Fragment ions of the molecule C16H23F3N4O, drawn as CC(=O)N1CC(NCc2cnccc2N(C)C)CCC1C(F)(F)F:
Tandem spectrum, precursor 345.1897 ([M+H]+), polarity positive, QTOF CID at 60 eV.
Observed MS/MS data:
[
65.039 6
79.042 8
80.050 9 (C5H6N+)
92.050 32 (C6H6N+)
94.065 9 (C6H8N+)
107.061 36 (C6H7N2+)
108.073 26
119.061 27 (C7H7N2+)
121.076 4 (C7H9N2+)
123.092 83 (C7H11N2+)
135.092 100 (C8H11N2+)
152.069 23 (C6H9F3N+)
]
CCS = 174.9
